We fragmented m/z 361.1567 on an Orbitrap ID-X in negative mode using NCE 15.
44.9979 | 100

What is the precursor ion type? [M+HCOO]-
Formula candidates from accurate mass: C8H19F3N8O2 (+0.6 ppm), C18H21FN2O2 (-0.7 ppm), C11H21FN8S (-2.8 ppm); 17 CHNOPSFCl formulas within 5 ppm
Neutral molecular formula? C18H21FN2O2
How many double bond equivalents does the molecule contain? 9
Suggested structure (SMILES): Cc1cc(C)cc(OCCNC(=O)NCc2ccc(F)cc2)c1
